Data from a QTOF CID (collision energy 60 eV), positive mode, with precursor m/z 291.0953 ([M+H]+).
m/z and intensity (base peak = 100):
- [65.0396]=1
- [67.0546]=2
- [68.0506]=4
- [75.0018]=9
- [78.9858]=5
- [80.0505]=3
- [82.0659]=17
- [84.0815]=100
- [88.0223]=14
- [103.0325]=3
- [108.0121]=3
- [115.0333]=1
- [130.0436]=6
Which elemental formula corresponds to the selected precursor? C10H19N4O2S2+. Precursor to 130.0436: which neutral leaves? C6H11NO2S. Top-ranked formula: C10H18N4O2S2. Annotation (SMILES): C(C)c1nsc(NC2CCN(S(C)(=O)=O)CC2)n1.
